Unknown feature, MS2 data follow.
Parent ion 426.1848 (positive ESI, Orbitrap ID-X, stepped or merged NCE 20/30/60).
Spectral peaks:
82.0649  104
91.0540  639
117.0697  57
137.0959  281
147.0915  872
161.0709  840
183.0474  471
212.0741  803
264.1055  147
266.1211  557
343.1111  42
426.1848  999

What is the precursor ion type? [M+H]+
What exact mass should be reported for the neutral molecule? 425.1773
Which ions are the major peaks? 266.1211 C14H20NO2S+, 212.0741 C10H14NO2S+, 161.0709 C9H9N2O+, 147.0915 C9H11N2+, 91.0540 C7H7+
Marker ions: 91.0540 = benzyl/tropylium
Which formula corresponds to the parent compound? C23H27N3O3S
Give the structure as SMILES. CCCc1ccc(S(=O)(=O)N2CCC(n3cnc4c(C)cccc4c3=O)CC2)cc1
Name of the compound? 8-METHYL-3-[1-(4-PROPYLBENZENESULFONYL)PIPERIDIN-4-YL]-3,4-DIHYDROQUINAZOLIN-4-ONE
